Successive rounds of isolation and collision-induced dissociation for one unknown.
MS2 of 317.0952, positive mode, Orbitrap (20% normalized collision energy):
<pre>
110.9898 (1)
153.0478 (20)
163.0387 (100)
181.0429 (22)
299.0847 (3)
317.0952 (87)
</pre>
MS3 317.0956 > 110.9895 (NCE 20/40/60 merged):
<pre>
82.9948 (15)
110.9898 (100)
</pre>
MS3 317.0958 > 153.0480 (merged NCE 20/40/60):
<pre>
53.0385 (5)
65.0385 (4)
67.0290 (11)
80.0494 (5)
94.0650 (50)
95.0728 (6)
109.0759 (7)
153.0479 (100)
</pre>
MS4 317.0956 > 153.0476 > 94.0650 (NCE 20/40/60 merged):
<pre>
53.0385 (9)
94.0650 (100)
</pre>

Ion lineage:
C16H17N2O3S+ -(C9H8O3)-> C7H9N2S+ -(CHNS)-> C6H8N+
Adduct: [M+H]+
Formula: C16H16N2O3S
Smiles: S(CC(=O)c1ccc2c(c1)OCCO2)c1nc(C)cc(C)n1
Name: 1-(2,3-dihydro-1,4-benzodioxin-6-yl)-2-[(4,6-dimethyl-2-pyrimidinyl)sulfanyl]ethanone
